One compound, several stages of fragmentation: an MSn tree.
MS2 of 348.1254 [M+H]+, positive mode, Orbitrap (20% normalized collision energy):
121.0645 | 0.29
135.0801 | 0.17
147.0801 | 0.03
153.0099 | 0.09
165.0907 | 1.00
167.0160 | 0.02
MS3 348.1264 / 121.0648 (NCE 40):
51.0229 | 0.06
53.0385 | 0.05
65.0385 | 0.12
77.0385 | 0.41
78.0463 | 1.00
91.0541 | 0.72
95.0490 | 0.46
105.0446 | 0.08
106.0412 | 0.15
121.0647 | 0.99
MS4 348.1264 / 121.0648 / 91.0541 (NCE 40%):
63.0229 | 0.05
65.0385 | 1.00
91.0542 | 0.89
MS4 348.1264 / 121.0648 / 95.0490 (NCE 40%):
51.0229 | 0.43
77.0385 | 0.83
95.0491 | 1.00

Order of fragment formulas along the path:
C18H22NO4S+, minus C10H13NO3S gives C8H9O+, minus CH2O gives C7H7+
C18H22NO4S+, minus C10H13NO3S gives C8H9O+, minus C2H2 gives C6H7O+
1. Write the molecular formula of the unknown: C18H21NO4S
2. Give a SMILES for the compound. COc1ccc(C(CCO)NC(=O)c2cc3c(s2)CCOC3)cc1
